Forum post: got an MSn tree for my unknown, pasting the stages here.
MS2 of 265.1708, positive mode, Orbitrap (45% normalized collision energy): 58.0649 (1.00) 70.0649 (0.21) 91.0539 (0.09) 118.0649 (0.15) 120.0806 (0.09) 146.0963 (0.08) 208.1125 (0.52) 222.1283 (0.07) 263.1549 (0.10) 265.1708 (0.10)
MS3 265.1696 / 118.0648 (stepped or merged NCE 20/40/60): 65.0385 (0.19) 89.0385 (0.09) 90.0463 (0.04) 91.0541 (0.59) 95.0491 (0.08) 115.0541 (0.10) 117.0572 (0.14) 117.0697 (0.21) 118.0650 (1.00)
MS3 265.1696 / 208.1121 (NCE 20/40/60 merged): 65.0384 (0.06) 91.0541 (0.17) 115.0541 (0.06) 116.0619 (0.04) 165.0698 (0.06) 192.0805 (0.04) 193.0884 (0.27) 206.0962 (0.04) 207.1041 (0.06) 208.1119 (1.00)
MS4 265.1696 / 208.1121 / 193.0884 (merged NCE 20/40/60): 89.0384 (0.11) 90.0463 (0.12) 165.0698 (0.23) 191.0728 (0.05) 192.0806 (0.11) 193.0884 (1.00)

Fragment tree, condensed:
C18H21N2+, minus C10H13N gives C8H8N+
C18H21N2+, minus C3H7N gives C15H14N+, minus CH3 gives C14H11N+
Adduct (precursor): [M+H]+. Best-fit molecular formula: C18H20N2. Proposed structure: CN1CCN2c3ccccc3Cc3ccccc3C2C1. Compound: mianserin.
